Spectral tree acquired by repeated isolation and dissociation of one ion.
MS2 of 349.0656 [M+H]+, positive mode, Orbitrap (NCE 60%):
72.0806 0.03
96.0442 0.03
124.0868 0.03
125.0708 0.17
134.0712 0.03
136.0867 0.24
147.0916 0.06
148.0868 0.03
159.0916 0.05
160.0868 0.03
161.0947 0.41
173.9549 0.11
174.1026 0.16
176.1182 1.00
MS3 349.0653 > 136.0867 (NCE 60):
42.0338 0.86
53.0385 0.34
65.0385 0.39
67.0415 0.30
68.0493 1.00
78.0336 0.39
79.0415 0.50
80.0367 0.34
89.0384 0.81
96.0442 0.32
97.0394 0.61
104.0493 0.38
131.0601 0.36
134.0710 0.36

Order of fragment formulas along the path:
C15H18BrN4O+ -(C8H8BrNO)-> C7H10N3+
Q: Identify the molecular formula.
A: C15H17BrN4O
Q: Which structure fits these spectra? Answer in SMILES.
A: CCc1cnc(N2CCC(Oc3ccncc3Br)C2)nc1
